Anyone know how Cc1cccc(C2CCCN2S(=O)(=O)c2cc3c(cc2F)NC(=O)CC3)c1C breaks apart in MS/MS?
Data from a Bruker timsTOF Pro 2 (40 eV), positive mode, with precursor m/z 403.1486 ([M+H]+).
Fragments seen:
(105.070,8%) (C8H9+)
(117.070,7%) (C9H9+)
(119.086,9%) (C9H11+)
(129.070,6%) (C10H9+)
(130.077,2%) (C10H10+)
(131.086,16%)
(143.085,2%) (C11H11+)
(144.094,26%) (C11H12+)
(157.101,4%) (C12H13+)
(159.117,100%) (C12H15+)
(164.051,17%) (C9H7FNO+)
(180.046,23%)
(228.013,22%) (C9H7FNO3S+)
Ion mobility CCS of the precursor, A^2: 184.5
